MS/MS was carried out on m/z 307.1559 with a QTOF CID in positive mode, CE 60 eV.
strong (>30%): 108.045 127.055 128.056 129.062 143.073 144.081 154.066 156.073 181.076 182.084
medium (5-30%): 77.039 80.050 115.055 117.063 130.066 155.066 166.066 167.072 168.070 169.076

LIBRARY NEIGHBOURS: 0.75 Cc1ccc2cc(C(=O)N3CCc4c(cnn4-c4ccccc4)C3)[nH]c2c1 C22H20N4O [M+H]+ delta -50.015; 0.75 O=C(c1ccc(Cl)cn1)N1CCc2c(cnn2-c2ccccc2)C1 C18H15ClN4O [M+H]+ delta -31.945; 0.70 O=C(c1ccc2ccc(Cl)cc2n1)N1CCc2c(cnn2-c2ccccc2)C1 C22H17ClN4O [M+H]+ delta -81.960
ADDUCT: [M+H]+
CANDIDATE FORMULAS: C10H20ClFN8 (+0.9 ppm), C18H18N4O (+1.8 ppm), C17H22O5 (+6.2 ppm), C15H24F2O2S (+6.9 ppm); 28 CHNOPSFCl formulas within 10 ppm
FORMULA: C18H18N4O
FRAGMENTS: 182.084 C12H10N2+; 181.076 C12H9N2+; 169.076 C11H9N2+; 168.070 C11H8N2+; 167.072 C12H9N+; 154.066 C11H8N+; 108.045 C6H6NO+; 80.050 C5H6N+
SMILES: Cn1cccc1C(=O)N1CCc2c(cnn2-c2ccccc2)C1
